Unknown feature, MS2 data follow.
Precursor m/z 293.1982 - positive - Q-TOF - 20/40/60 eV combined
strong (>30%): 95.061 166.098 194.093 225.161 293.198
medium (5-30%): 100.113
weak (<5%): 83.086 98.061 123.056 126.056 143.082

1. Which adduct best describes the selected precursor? [M+H]+
2. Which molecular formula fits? C15H24N4O2
3. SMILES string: C(=O)(CN(C)C(=O)C(C)n1cccn1)N1CCCC1(C)C
